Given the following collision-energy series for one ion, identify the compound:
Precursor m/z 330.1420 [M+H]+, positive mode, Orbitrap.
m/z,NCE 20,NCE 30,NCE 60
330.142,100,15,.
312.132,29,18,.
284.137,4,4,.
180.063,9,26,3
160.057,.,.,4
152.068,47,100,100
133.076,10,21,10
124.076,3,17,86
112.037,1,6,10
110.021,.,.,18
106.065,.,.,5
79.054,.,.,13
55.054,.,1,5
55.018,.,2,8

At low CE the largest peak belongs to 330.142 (C15H19F3N3O2+); by high CE, 152.068 (C6H9F3N+) is largest.
- Identify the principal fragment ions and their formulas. 312.132 C15H17F3N3O+; 180.063 C7H9F3NO+; 152.068 C6H9F3N+; 133.076 C8H9N2+; 112.037 C3H5F3N+; 110.021 C3H3F3N+
- Composition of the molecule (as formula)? C15H18F3N3O2
- Elucidated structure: c1(CC)ccnc(C(=O)NC2CCCN(CC(F)(F)F)C2=O)c1
